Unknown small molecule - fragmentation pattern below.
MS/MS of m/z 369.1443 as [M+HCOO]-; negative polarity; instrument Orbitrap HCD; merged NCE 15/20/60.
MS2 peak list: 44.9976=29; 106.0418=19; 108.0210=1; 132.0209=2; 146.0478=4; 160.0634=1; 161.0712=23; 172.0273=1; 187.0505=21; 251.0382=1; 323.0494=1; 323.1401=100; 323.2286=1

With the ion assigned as [M+HCOO]-, the free molecule has mass 369.1443 - 44.9982 = 324.1461.
25 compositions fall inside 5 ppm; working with C19H20N2O3 (-4.0 ppm; RDBE 11).
So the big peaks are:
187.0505 C10H7N2O2-, loss of C10H14O3
161.0712 C9H9N2O-, loss of C11H12O4
146.0478 C8H6N2O-, loss of C12H15O4
106.0418 C7H6O-, loss of C13H15N2O4
Formula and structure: C19H20N2O3; CCOc1ccc(CC(=O)Nc2ccc3c(c2)CC(=O)N3C)cc1
